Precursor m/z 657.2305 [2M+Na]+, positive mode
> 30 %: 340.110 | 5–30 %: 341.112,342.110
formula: C16H19N3O2S
instrument: Bruker timsTOF Pro 2
collision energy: 20 eV
ccs: 255.1
